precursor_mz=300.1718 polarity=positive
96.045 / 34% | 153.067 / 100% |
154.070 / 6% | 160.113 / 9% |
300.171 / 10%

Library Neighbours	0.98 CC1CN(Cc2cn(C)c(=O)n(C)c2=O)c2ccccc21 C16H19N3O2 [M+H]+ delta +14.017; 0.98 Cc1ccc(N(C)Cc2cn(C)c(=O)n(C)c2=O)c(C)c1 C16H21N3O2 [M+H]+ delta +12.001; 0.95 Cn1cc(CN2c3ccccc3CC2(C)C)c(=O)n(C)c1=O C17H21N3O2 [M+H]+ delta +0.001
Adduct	[M+H]+
Candidate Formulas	C11H27Cl2N5 (+0.6 ppm), C9H23ClFN7O (+2.9 ppm), C11H23F2N3O4 (-3.8 ppm), C17H21N3O2 (+3.8 ppm), C10H18FN9O (+9.0 ppm); 22 CHNOPSFCl formulas within 10 ppm
Formula	C17H21N3O2
Precursor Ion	C17H22N3O2+
Smiles	CC1CCN(Cc2cn(C)c(=O)n(C)c2=O)c2ccccc21
Instrument	Bruker timsTOF Pro 2
Collision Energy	stepped 20/40/60 eV
